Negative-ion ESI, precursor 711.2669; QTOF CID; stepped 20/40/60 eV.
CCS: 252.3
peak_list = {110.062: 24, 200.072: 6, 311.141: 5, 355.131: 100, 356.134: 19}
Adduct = [2M-H]-
Formula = C19H20N2O5
Fragments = 355.131 C19H19N2O5-, 311.141 C18H19N2O3-, 200.072 C12H10NO2-, 110.062 C6H8NO-
Groups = carboxylic acid; amide; lactam; benzene ring; furan
Smiles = O=C(Cc1ccc(N2CCCC2=O)cc1)NCc1cc(C(=O)O)c(C)o1
